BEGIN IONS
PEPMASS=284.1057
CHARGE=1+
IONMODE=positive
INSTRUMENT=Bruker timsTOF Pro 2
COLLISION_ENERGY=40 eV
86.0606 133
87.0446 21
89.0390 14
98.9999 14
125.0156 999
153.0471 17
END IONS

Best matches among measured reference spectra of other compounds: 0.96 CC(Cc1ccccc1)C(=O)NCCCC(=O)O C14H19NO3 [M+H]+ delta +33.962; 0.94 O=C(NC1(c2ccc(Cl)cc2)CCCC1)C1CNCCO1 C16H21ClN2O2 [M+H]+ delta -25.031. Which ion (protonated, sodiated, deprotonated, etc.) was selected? [M+H]+. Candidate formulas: C15H13F4N (0.0 ppm), C10H19FNO5P (-0.2 ppm), C10H19F2N3S2 (-1.5 ppm), C14H18ClNO3 (+3.2 ppm), C10H16F3N3OS (+6.4 ppm); 30 CHNOPSFCl formulas within 10 ppm. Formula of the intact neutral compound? C14H18ClNO3. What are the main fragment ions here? 125.0156 C7H6Cl+, 86.0606 C4H8NO+. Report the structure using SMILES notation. C(=O)(O)CCCNC(=O)C(C)Cc1cccc(Cl)c1.
